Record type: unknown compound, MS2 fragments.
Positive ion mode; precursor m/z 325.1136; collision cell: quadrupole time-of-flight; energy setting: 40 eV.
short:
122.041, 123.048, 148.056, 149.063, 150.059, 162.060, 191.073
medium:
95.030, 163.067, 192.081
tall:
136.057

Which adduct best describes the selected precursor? [M+H]+
Write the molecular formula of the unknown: C14H17FN4O2S
Molecule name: N-[1-(4-fluorophenyl)-5-methyl-1H-1,2,3-triazol-4-yl]pent-4-ene-1-sulfonamide
Putative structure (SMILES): C=CCCCS(=O)(=O)Nc1nnn(-c2ccc(F)cc2)c1C
